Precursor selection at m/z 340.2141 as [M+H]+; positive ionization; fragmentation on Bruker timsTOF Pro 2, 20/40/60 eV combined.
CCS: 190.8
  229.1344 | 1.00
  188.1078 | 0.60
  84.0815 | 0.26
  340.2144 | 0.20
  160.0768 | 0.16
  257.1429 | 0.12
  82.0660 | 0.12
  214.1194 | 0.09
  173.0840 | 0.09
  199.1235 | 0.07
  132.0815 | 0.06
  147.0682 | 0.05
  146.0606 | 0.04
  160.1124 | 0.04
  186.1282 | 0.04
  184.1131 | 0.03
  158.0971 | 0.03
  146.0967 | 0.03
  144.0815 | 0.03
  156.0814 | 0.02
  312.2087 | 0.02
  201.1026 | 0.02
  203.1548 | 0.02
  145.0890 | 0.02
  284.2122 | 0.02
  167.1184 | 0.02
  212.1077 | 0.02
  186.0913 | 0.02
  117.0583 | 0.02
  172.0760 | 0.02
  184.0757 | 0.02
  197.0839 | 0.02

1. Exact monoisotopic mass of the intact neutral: 339.2059
2. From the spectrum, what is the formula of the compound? C19H25N5O
3. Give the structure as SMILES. Cc1ccc2c(c1)CCCN2C(=O)c1nnn(C2CCNCC2)c1C
